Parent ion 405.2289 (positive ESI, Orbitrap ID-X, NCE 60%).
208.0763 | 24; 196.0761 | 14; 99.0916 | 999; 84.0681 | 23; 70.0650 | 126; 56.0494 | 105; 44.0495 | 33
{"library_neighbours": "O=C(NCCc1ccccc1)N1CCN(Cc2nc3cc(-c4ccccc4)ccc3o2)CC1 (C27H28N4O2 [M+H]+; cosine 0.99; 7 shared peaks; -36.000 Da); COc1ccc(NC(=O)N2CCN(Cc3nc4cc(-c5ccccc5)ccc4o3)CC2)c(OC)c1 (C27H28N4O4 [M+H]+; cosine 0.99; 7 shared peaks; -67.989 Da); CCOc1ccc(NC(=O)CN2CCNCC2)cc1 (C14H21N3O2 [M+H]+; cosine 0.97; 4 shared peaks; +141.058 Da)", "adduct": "[M+H]+", "candidate_formulas": "C17H33F4N2O2P (+0.1 ppm), C24H28N4O2 (+1.0 ppm), C19H29ClN8 (+3.1 ppm), C18H30F2N4O4 (-4.7 ppm); 41 CHNOPSFCl formulas within 5 ppm", "formula": "C24H28N4O2", "precursor_ion": "C24H29N4O2+", "fragments": "99.0916 C5H11N2+; 70.0650 C4H8N+; 56.0494 C3H6N+", "smiles": "O=C(NC1CCCC1)N1CCN(Cc2nc3cc(-c4ccccc4)ccc3o2)CC1"}
